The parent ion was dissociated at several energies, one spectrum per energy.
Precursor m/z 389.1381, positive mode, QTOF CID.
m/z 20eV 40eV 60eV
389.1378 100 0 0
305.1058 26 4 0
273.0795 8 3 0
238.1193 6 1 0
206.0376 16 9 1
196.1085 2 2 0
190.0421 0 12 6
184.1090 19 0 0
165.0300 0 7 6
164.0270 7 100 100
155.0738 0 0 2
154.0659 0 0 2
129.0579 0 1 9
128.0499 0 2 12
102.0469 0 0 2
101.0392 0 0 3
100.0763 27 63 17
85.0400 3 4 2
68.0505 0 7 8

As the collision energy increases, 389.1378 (C19H22ClN4O3+) gives way to 164.0270 (C9H7ClN+) as the dominant ion.
Adduct: [M+H]+
Formula: C19H21ClN4O3
Smiles: COC1CC(c2nnc(C)o2)N(C(=O)CCn2ccc3cc(Cl)ccc32)C1
